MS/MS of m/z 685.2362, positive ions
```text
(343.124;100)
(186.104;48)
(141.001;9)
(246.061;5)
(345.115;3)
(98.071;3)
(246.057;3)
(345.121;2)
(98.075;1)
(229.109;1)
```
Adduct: [2M+H]+
Neutral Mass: 342.1150
Formula: C17H18N4O2S
Precursor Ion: C34H37N8O4S2+
Smiles: COc1ccsc1C(=O)NC(c1ccccc1)c1nnc(C)n1C
Instrument: Bruker timsTOF Pro 2
Collision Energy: 40 eV
Ccs: 252.5
